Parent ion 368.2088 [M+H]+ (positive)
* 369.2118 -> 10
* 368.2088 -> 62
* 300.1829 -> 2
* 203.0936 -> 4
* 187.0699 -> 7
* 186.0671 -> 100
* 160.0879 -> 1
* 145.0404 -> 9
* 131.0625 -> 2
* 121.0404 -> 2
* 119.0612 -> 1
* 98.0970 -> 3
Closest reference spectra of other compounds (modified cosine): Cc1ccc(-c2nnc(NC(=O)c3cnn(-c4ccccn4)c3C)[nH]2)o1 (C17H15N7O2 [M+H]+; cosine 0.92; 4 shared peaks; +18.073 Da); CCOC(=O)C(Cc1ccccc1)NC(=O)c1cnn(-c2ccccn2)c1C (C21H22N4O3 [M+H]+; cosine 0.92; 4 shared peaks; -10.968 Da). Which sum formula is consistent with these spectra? C20H25N5O2. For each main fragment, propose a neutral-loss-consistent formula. 203.0936 C10H11N4O+; 186.0671 C10H8N3O+; 145.0404 C8H5N2O+. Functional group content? amide, pyridine, piperidine, pyrazole. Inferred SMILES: c1nn(-c2ccncc2)c(C)c1C(=O)NC1CCN(C(=O)C2CC2)CC1C. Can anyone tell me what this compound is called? N-(1-cyclopropanecarbonyl-3-methylpiperidin-4-yl)-5-methyl-1-(pyridin-4-yl)-1H-pyrazole-4-carboxamide. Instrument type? Bruker timsTOF Pro 2. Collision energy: stepped 20/40/60 eV. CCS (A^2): 199.5.
